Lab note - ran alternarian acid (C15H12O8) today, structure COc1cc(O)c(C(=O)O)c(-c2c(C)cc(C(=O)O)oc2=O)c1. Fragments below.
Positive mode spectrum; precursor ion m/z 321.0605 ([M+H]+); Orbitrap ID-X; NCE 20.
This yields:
data = [
    (231.065, 33),
    (257.045, 14),
    (259.060, 7),
    (277.071, 8),
    (303.050, 100)
]
